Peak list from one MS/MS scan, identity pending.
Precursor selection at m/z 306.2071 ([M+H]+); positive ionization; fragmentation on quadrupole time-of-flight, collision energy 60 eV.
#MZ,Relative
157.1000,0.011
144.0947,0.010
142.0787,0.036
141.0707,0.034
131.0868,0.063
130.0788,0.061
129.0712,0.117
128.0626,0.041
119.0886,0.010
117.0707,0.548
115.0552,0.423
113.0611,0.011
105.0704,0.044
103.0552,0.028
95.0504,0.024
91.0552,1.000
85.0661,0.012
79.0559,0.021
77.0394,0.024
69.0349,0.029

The [M+H]+ assignment implies a neutral mass of 306.2071 - 1.0073 = 305.1998 Da.
There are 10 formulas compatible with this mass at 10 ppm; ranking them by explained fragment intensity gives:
C18H27NO3 +2.4 ppm, 96%
C16H24FN5 -5.7 ppm, 95%
C11H24FN7O2 +7.4 ppm, 9%
Fragment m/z 95.0504 (C6H7O+) is derivable from C18H27NO3 only; C16H24FN5 lacks the atoms for it.
Preferred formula C18H27NO3 -- +2.4 ppm, RDBE 6, strongest fragment support.
Major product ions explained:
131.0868 C10H11+, loss of C8H17NO3
129.0712 C10H9+, loss of C8H19NO3
117.0707 C9H9+, loss of C9H19NO3
115.0552 C9H7+, loss of C9H21NO3
91.0552 C7H7+, loss of C11H21NO3; benzyl/tropylium
Structural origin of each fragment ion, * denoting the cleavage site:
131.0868 *CC(*)(C)Cc1ccccc1
129.0712 *CC(*)(C)Cc1ccccc1
117.0707 *C(*)(C)Cc1ccccc1
115.0552 *C(*)(C)Cc1ccccc1
Solution: N-(2-benzyl-3-hydroxy-2-methylbutyl)-2-methyloxolane-3-carboxamide (C18H27NO3), SMILES CC1OCCC1C(=O)NCC(C)(Cc1ccccc1)C(C)O.
